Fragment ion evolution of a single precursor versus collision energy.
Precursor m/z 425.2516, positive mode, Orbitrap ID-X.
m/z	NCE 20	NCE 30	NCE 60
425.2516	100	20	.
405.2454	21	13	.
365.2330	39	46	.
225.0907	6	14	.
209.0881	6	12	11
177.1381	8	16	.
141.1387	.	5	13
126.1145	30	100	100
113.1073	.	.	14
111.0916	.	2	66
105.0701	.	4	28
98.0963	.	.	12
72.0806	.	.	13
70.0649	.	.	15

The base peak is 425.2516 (C22H32F3N4O+) when the collision energy is low and 126.1145 (C7H14N2+) when it is high.
{"adduct": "[M+H]+", "fragments": "405.2454 C22H31F2N4O+, 365.2330 C22H29N4O+, 209.0881 C11H11F2N2+, 177.1381 C11H17N2+, 141.1387 C8H17N2+, 126.1145 C7H14N2+, 113.1073 C6H13N2+, 111.0916 C6H11N2+", "formula": "C22H31F3N4O", "smiles": "CC(C)N1CCN(CC#CCOC2CCN(c3ccc(C(F)(F)F)nc3)CC2)CC1"}
